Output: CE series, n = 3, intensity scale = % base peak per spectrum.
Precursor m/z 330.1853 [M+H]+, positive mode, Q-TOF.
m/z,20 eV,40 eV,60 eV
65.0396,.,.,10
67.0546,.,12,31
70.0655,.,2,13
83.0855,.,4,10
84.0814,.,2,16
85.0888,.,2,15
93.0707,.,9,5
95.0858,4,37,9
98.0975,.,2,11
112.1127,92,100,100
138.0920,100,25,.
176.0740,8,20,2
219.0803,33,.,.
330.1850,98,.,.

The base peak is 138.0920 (C8H12NO+) when the collision energy is low and 112.1127 (C7H14N+) when it is high.
Which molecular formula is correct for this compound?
C15H27N3O3S
Structure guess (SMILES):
C=CC1CCN(C(=O)NCC2CCN(S(C)(=O)=O)CC2)CC1
